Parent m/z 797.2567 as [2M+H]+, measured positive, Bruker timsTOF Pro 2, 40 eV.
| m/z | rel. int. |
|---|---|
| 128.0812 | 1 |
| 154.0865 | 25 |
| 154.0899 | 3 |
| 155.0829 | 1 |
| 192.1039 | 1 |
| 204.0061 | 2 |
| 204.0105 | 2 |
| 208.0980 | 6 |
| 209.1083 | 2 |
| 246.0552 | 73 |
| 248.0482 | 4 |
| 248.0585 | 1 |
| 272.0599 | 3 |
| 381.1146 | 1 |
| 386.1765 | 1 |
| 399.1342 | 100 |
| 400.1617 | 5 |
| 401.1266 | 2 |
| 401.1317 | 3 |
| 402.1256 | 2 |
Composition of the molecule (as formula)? C16H22N4O6S
Best-matching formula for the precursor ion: C32H45N8O12S2+
Exercise: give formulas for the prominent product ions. 154.0865 C8H12NO2+
What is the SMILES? O(C)c1ccc(NC(=O)C(C)S(=O)(=O)c2nnc(O)n2CCC)cc1OC
